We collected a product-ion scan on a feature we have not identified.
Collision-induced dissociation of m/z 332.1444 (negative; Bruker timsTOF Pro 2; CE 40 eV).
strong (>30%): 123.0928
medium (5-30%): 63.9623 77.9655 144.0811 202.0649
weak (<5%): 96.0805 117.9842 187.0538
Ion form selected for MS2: [M-H]-
Assigned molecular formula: C17H23N3O2S
Structure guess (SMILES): Cc1ccc2c(c1)CCC2NS(=O)(=O)c1cnn(CC(C)C)c1
